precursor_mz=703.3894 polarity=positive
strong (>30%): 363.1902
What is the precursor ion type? [2M+Na]+
What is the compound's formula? C18H24N6O
Peak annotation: 363.1902 C18H24N6NaO+
Instrument: Bruker timsTOF Pro 2
Collision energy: 60 eV
Collision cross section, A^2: 258.2
